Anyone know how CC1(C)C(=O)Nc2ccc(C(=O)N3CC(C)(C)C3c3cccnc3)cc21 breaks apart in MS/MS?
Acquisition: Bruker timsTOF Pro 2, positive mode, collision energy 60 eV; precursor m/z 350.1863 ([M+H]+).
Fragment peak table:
160.0764:100[C10H10NO+] 188.0715:77[C11H10NO2+] 117.0579:42[C8H7N+] 145.0529:32[C9H7NO+] 173.0480:27[C10H7NO2+] 108.0451:23[C6H6NO+] 132.0814:23[C9H10N+] 134.0971:19[C9H12N+] 115.0549:11[C9H7+] 80.0504:10[C5H6N+] 131.0735:8[C9H9N+] 105.0706:7
CCS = 198.5
